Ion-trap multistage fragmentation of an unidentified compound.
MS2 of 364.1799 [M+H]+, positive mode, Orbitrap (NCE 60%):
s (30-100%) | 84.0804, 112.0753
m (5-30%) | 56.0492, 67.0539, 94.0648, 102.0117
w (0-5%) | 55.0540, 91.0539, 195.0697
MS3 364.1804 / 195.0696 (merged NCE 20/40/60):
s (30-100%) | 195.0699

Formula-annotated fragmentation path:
C17H26N5O2S+, minus C9H15NO2 gives C8H11N4S+
Q: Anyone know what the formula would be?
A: C17H25N5O2S
Q: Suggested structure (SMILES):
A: O=C(Nc1nncs1)C1CCN(C(=O)NCC2CC3CCC2C3)CC1
Q: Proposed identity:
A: N1-({bicyclo[2.2.1]heptan-2-yl}methyl)-N4-(1,3,4-thiadiazol-2-yl)piperidine-1,4-dicarboxamide
